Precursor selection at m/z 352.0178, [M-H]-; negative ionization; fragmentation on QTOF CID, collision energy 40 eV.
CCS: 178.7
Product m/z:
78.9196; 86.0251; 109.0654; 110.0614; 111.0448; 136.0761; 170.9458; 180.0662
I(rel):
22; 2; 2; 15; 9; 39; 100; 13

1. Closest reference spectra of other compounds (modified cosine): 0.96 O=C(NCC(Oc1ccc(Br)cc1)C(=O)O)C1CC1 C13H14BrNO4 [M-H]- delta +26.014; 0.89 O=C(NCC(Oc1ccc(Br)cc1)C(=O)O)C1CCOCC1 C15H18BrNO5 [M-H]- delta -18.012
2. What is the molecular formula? C15H16BrNO4
3. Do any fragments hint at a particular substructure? 78.9196 = bromide
4. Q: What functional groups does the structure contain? carboxylic acid; amide; benzene ring; aryl bromide
5. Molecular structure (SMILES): O=C(NCC(Oc1ccc(Br)cc1)C(=O)O)C1CC=CC1
